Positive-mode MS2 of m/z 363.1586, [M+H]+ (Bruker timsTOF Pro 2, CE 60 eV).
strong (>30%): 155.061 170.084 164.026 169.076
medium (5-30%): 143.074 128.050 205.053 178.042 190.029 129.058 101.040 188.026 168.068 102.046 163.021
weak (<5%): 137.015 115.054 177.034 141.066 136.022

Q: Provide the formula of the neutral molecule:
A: C18H23ClN4O2
Q: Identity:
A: 1-[(4-chlorophenyl)(1-methyl-1H-pyrazol-3-yl)methyl]-3-[(1S,2S)-2-hydroxycyclohexyl]urea
Q: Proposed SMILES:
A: Cn1ccc(C(NC(=O)NC2CCCCC2O)c2ccc(Cl)cc2)n1
